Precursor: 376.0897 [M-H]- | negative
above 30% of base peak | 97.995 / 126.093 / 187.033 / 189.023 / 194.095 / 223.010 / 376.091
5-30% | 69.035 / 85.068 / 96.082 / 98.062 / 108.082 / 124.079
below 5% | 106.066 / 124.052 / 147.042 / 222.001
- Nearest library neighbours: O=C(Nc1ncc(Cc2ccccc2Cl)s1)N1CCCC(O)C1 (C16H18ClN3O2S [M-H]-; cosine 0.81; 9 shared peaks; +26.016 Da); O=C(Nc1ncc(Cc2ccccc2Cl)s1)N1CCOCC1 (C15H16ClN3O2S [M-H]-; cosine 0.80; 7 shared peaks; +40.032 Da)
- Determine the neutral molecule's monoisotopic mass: 377.0965
- Formulas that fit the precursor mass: C18H20ClN3O2S (+1.3 ppm), C12H15F3N7O2P (-1.9 ppm), C12H21F2NO8S (+3.7 ppm), C19H21ClNO3P (+5.9 ppm); 126 CHNOPSFCl formulas within 10 ppm
- Neutral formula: C18H20ClN3O2S
- What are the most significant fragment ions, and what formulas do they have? 223.010 C10H8ClN2S-, 126.093 C7H12NO-, 97.995 C3H2N2S-
- What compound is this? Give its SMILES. O=C(Nc1ncc(Cc2ccccc2Cl)s1)N1CCOC2(CCC2)C1
- Which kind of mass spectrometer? Bruker timsTOF Pro 2
- Energy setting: 40 eV
- CCS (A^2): 197.8
